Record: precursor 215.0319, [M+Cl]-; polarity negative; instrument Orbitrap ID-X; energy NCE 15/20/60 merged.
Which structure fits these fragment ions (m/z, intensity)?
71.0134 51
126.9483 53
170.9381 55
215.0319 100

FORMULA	C6H12O6
GROUPS	alcohol
SMILES	OC1C(O)C(O)C(O)C(O)C1O
NAME	inositol
